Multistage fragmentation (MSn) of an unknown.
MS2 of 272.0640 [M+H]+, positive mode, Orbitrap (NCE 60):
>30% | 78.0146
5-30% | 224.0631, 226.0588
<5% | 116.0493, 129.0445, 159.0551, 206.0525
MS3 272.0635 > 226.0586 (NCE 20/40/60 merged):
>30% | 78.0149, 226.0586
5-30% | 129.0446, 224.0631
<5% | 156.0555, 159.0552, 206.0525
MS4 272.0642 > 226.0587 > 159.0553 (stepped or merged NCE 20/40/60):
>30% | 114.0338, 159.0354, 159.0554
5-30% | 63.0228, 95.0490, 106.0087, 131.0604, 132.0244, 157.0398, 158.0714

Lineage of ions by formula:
C11H9F3N3O2+ -(CH2O2)-> C10H7F3N3+
Q: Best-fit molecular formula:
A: C11H8F3N3O2
Q: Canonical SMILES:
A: c1(C(F)(F)F)nc(NCC(=O)O)c2ccccc2n1
